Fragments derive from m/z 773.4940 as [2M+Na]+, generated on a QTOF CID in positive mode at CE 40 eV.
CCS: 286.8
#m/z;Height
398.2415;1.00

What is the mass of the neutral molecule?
375.2522
Proposed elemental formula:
C21H33N3O3
Label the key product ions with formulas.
398.2415 C21H33N3NaO3+
